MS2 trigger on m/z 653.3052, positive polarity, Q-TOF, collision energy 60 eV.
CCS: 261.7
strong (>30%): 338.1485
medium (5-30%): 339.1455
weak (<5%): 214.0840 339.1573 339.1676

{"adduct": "[2M+Na]+", "neutral_mass": "315.1583", "formula": "C17H21N3O3", "groups": "amide, methoxy, benzene ring, pyrazole", "smiles": "COc1cccc(C2(C(=O)NCc3cn(C)nc3OC)CC2)c1"}
